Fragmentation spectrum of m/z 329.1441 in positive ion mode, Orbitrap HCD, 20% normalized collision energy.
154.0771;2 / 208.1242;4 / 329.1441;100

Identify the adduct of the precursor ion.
[M+H]+
Suggest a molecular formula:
C14H21FN4O2S
Fragment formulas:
208.1242 C11H15FN3+
Suggested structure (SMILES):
CCc1ncnc(N2CCC(NS(=O)(=O)C3CC3)CC2)c1F
